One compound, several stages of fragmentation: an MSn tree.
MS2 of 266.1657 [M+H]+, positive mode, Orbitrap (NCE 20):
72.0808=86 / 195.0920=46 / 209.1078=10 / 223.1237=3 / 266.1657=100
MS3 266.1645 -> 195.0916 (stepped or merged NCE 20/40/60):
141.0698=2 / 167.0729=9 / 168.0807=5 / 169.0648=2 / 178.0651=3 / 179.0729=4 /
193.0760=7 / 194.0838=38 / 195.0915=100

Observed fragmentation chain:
C17H20N3+ -(C4H9N)-> C13H11N2+
Molecular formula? C17H19N3. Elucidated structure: CN1CCN2c3ncccc3Cc3ccccc3C2C1. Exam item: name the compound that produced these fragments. mirtazapine.
